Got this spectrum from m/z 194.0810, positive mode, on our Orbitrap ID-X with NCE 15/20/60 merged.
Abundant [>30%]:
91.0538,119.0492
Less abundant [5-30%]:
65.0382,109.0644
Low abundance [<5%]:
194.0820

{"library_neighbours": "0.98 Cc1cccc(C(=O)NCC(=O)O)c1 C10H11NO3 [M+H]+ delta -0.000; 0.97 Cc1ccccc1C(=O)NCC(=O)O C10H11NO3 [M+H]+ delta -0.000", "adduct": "[M+H]+", "formula": "C10H11NO3", "neutral_losses": "C2H5NO2 (glycine) to 119.0492", "smiles": "Cc1ccc(C(=O)NCC(=O)O)cc1", "name": "4-Methylhippuric acid"}
